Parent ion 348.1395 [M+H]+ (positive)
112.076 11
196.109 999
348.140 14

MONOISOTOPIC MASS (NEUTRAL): 347.1318
Which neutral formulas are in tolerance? C14H20ClF2N5O (-0.6 ppm), C12H16F3N7O2 (+1.3 ppm), C14H19F2N3O5 (+8.5 ppm); 71 CHNOPSFCl formulas within 10 ppm
Chemical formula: C12H16F3N7O2
What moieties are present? tertiary amine; morpholine; trifluoromethyl
Best-matching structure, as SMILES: n1nnc(CN2CC(C)OC(c3nc(C)no3)C2)n1CC(F)(F)F
MS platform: Bruker timsTOF Pro 2
Which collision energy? 20 eV
Collision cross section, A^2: 168.3
